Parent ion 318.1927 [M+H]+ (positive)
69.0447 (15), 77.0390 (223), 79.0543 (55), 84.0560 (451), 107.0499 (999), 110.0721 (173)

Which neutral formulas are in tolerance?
C16H23N5O2 (+0.8 ppm), C13H27ClF3N3 (+2.7 ppm), C13H24FN5O3 (-2.8 ppm); 15 CHNOPSFCl formulas within 10 ppm
Formula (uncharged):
C16H23N5O2
Molecular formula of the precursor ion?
C16H24N5O2+
Identify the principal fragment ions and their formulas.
107.0499 C7H7O+, 84.0560 C3H6N3+, 77.0390 C6H5+
Which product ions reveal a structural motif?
107.0499 = hydroxybenzyl, 77.0390 = phenyl
Degree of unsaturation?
8
Which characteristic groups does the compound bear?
urea, benzene ring
Report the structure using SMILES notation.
CC(C)Oc1ccc(CNC(=O)NC(C)c2nncn2C)cc1
Instrument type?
Bruker timsTOF Pro 2
Energy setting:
60 eV
CCS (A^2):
178.9
